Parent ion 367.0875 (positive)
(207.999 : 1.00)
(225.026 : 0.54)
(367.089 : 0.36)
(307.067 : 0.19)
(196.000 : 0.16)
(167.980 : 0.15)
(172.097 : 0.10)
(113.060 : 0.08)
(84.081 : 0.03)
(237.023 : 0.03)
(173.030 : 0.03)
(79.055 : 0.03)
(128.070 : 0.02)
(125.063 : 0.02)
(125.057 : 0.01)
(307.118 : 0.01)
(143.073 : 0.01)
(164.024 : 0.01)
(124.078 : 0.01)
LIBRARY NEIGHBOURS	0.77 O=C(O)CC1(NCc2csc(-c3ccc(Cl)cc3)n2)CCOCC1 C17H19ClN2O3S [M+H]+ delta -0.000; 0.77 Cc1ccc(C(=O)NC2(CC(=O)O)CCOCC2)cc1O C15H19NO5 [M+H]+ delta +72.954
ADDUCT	[M+H]+
NEUTRAL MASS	366.0805
FORMULA	C17H19ClN2O3S
PRECURSOR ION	C17H20ClN2O3S+
FRAGMENTS	307.067 C15H16ClN2OS+, 225.026 C10H10ClN2S+, 207.999 C10H7ClNS+, 196.000 C9H7ClNS+, 172.097 C8H14NO3+, 113.060 C6H9O2+, 84.081 C5H10N+
SMILES	O=C(O)CC1(NCc2nc(-c3cccc(Cl)c3)cs2)CCOCC1
INSTRUMENT	Bruker timsTOF Pro 2
COLLISION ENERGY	20/40/60 eV combined
CCS	255.0
